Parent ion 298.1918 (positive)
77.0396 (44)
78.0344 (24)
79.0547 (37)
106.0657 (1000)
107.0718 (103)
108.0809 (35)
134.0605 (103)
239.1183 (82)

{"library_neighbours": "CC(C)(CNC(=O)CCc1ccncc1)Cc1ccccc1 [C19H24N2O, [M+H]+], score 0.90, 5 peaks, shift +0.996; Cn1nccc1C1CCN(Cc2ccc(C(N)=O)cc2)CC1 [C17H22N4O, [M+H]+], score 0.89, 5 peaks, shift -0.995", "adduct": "[M+H]+", "neutral_mass": "297.1841", "formula": "C18H23N3O", "fragments": "239.1183 C15H15N2O+, 134.0605 C8H8NO+, 106.0657 C7H8N+", "smiles": "Cc1cc(NCc2cccnc2C)ccc1C(=O)NC(C)C", "instrument": "Bruker timsTOF Pro 2", "collision_energy": "40 eV", "ccs": "184.2"}
